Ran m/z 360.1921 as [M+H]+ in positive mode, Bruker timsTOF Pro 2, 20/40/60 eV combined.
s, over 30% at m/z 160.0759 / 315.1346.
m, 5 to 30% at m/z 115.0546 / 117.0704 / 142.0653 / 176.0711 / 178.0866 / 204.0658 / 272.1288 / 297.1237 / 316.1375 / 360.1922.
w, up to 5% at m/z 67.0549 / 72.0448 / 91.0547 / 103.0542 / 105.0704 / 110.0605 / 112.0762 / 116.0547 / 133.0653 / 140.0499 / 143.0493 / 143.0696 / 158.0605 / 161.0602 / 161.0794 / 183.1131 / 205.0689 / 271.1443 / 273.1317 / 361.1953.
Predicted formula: C19H25N3O4. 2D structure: CN(C)C(=O)N1CCC(C(=O)N2CCc3cccc(C(=O)O)c3C2)CC1.
